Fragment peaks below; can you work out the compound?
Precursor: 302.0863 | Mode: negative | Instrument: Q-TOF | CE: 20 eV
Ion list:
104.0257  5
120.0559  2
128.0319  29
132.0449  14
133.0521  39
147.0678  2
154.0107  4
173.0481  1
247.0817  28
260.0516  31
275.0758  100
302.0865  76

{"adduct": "[M-H]-", "neutral_mass": "303.0932", "precursor_ion": "C14H10F2N5O-", "fragments": "275.0758 C13H9F2N4O-; 260.0516 C12H6F2N4O-; 133.0521 C6H5N4-", "neutral_losses": "CHN (hydrogen cyanide) to 275.0758", "formula": "C14H11F2N5O", "rdbe": "11", "groups": "amide, aniline nitrogen, nitrile, benzene ring, aryl fluoride", "smiles": "CN(CC(=O)Nc1cc(F)cc(F)c1)c1nccnc1C#N"}
